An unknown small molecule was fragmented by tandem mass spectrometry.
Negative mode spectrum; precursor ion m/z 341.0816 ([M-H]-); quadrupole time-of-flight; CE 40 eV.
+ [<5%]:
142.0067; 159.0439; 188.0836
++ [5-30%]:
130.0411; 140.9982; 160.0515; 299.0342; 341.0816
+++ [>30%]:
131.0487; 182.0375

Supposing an [M-H]- ion, M works out to 341.0816 + 1.0073 = 342.0889 Da.
104 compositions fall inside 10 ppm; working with C17H15ClN4O2 (+1.5 ppm; RDBE 12).
How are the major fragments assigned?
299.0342 C14H8ClN4O2-, loss of C3H6
182.0375 C9H9ClNO-, loss of C8H5N3O
160.0515 C8H6N3O-, loss of C9H8ClNO
131.0487 C9H7O-, loss of C8H7ClN4O
130.0411 C7H4N3-, loss of C10H10ClNO2
Rough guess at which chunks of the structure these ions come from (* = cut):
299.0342 *Oc1ccc(Cl)cc1N(*)C(=O)c1cnc2[nH]c(C)nc2c1
182.0375 *N1CC(C)Oc2ccc(Cl)cc21
160.0515 *C(=O)c1cnc2[nH]c(C)nc2c1
130.0411 *c1cnc2[nH]c(C)nc2c1
We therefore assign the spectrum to Cc1nc2cc(C(=O)N3CC(C)Oc4ccc(Cl)cc43)cnc2[nH]1, a compound of formula C17H15ClN4O2.
